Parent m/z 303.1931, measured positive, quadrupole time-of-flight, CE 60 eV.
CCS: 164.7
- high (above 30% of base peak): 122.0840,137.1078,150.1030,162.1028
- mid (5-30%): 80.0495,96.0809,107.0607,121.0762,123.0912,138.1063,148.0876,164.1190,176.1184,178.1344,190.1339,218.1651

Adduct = [M+H]+
Formula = C15H22N6O
Smiles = Cc1nc(C)c(C)c(N2CCCC(O)(Cn3ccnn3)C2)n1
